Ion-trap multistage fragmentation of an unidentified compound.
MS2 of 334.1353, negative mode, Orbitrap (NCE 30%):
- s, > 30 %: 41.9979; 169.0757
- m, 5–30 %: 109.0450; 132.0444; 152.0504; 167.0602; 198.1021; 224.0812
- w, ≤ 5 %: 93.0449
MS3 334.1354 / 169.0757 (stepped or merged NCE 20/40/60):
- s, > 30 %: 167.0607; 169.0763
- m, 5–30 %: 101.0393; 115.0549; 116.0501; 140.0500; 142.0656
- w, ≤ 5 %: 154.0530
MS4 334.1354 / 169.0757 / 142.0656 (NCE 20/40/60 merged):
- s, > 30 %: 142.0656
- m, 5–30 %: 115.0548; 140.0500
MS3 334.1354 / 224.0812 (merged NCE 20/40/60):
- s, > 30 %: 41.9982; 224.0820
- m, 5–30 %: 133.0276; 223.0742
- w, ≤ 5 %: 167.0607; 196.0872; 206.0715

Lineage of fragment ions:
C20H17FN3O-, minus C7H7F gives C13H10N3O-
1. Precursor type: [M-H]-
2. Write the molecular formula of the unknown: C20H18FN3O
3. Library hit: 2-(2-FLUOROPHENYL)-1-{4-PHENYL-1H,4H,5H,6H,7H-IMIDAZO[4,5-C]PYRIDIN-5-YL}ETHAN-1-ONE
4. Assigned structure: O=C(Cc1ccccc1F)N1CCc2[nH]cnc2C1c1ccccc1
